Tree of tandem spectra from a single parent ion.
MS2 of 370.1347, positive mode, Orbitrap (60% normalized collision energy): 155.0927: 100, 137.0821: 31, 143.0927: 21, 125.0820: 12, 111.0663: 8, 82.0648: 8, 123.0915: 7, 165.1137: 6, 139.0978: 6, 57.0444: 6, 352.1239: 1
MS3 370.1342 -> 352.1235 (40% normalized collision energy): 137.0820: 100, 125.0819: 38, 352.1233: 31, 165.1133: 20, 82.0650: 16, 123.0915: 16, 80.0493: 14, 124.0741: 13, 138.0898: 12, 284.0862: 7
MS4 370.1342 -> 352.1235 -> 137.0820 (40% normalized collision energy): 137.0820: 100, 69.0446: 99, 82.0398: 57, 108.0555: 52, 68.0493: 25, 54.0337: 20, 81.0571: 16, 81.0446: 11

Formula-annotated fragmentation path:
C15H21FN5O3S+ -(H2O)-> C15H19FN5O2S+ -(C9H10FNO2S)-> C6H9N4+
Ionized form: [M+H]+. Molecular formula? C15H20FN5O3S. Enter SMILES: O=S(=O)(c1ccc(F)cc1)N1CCN(c2nnc(C(C)O)n2C)CC1.
